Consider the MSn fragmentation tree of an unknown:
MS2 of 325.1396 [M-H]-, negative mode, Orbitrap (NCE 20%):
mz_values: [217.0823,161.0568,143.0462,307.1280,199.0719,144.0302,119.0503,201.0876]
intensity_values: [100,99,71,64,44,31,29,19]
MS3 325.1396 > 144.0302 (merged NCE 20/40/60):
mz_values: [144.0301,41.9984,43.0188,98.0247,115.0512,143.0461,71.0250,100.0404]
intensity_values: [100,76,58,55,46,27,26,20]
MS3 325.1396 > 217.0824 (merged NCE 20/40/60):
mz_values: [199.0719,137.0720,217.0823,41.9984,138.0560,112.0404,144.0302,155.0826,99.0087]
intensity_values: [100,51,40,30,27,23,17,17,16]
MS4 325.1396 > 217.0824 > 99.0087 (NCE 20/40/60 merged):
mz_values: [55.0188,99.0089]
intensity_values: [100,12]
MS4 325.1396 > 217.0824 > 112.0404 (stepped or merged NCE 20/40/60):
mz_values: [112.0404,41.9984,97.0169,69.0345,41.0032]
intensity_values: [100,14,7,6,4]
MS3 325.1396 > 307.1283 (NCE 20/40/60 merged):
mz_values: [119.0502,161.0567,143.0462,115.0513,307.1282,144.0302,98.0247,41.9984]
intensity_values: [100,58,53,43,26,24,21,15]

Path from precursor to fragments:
C15H21N2O6- -(C10H15NO2)-> C5H6NO4-
C15H21N2O6- -(C7H8O)-> C8H13N2O5- -(C4H10N2O2)-> C4H3O3-
C15H21N2O6- -(C7H8O)-> C8H13N2O5- -(C3H7NO3)-> C5H6NO2-
C15H21N2O6- -(H2O)-> C15H19N2O5-
What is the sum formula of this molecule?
C15H22N2O6
Candidate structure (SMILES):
CC(NC(=O)C(N)CC(O)C(=O)O)C(O)C12CC1CC=CC2=O
